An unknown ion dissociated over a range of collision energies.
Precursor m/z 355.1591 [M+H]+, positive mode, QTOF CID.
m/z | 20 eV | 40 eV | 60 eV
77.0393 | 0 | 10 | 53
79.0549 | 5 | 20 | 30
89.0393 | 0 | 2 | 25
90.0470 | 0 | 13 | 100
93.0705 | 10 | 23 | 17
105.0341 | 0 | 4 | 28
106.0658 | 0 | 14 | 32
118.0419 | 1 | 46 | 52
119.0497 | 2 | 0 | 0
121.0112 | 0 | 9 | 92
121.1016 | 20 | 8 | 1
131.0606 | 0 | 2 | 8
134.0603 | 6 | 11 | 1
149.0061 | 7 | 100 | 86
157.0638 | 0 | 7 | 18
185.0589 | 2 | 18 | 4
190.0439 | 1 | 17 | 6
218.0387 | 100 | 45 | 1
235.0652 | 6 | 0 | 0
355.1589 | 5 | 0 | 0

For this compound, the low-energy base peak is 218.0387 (C10H8N3OS+) and the high-energy base peak is 90.0470 (C7H6+).
Main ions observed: 218.0387 C10H8N3OS+; 190.0439 C9H8N3S+; 157.0638 C11H9O+; 149.0061 C8H5OS+; 134.0603 C8H8NO+; 121.1016 C9H13+; 121.0112 C7H5S+; 106.0658 C7H8N+
What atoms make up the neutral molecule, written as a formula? C19H22N4OS
Report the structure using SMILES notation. O=C(c1ccc(CSc2nnc[nH]2)cc1)N1CC2(CCC2)C1C1CC1
